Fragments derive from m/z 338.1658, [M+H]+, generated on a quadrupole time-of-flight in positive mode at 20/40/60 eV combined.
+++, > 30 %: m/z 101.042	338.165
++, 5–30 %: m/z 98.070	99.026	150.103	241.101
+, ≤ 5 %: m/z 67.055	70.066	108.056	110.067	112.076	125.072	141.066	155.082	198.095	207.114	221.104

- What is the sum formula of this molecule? C15H23N5O2S
- Which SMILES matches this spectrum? Cn1ccc(N2CCCC(NC(=O)NCC3CCSC3)C2=O)n1
